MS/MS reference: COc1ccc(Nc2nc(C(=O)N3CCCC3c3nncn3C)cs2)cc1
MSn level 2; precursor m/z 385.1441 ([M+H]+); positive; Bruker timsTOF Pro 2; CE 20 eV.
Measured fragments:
mass/charge: 136.0739 166.0234 233.0392 302.0969 316.0878 385.1451
int: 50 51 542 999 163 839
